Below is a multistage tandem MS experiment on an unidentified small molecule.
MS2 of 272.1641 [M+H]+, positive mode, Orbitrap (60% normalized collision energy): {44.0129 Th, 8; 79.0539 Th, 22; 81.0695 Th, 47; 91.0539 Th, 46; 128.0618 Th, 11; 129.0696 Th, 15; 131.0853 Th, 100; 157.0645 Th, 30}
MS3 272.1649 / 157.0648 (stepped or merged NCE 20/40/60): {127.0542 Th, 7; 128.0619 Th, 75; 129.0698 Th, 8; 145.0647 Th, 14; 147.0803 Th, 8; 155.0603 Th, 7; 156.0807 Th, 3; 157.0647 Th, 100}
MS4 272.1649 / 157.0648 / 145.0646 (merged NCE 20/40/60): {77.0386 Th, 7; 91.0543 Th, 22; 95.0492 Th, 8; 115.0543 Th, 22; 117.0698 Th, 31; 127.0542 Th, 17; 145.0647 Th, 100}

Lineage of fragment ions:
C17H22NO2+, minus C6H13NO gives C11H9O+, minus C gives C10H9O+
1. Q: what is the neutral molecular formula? C17H21NO2
2. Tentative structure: O=C(NC1CCC(O)CC1)c1ccc2c(c1)CCC=C2
3. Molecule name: N-[(1r,4r)-4-hydroxycyclohexyl]-7,8-dihydronaphthalene-2-carboxamide
